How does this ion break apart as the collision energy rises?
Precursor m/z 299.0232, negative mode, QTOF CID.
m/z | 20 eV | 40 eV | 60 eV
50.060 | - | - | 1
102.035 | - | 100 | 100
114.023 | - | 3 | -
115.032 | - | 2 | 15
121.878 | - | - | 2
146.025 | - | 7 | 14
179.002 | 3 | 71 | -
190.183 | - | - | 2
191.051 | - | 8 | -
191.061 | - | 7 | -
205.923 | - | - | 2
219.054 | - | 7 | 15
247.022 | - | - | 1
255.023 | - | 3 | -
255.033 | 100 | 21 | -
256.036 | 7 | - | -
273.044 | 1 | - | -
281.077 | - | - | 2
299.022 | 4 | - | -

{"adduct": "[M-H]-", "fragments": "255.033 C14H8ClN2O-; 219.054 C14H7N2O-; 179.002 C8H4ClN2O-", "formula": "C15H9ClN2O3", "smiles": "O=C(O)c1ccccc1-c1nnc(-c2ccccc2Cl)o1"}
